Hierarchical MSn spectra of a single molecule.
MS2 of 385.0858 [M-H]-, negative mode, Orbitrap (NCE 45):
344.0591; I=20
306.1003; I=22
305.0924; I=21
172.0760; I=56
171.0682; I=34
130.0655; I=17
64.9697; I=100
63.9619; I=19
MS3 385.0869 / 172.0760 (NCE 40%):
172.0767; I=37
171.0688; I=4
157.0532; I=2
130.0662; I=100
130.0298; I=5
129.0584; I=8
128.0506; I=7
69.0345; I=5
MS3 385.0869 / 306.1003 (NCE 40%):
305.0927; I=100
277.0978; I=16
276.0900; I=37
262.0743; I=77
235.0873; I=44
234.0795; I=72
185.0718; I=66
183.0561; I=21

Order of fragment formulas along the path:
C19H17N2O5S-, minus C8H7NO4S gives C11H10NO-
formula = C19H18N2O5S
name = N-[(2H-1,3-BENZODIOXOL-5-YL)METHYL]-4-(3,5-DIMETHYL-1,2-OXAZOL-4-YL)BENZENE-1-SULFONAMIDE
smiles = Cc1noc(C)c1-c1ccc(S(=O)(=O)NCc2ccc3c(c2)OCO3)cc1
